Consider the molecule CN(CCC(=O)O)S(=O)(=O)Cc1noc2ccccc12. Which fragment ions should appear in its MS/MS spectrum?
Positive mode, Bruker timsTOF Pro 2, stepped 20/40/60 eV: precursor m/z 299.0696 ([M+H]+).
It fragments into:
132.045 100
239.049 76
77.040 57
102.035 29
104.050 27
281.060 16
175.087 13
105.034 11
227.050 9
130.040 6
86.061 4
78.035 4
75.024 3
150.055 3
116.071 3
CCS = 158.9
